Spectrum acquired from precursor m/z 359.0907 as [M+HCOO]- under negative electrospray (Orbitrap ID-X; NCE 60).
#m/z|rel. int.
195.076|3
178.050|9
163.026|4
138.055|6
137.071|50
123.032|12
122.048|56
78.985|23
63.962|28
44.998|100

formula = C13H18N2O5S
smiles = COc1cn(CC(=O)NC2CCS(=O)(=O)C2)c(C)cc1=O
